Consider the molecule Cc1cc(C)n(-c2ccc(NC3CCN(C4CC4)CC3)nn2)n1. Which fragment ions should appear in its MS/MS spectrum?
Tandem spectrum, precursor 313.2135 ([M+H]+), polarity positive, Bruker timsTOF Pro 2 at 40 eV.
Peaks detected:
{"mz": [68.0496,70.0654,79.0547,81.0702,82.0652,84.0809,95.0858,96.0811,97.0766,109.0891,122.0971,124.1127,146.0725,160.0880,190.1093,202.1105,227.1168,228.1250,242.1406,256.1563],
 "y": [3,11,3,6,8,9,7,21,4,3,14,100,3,3,11,7,3,12,55,18]}
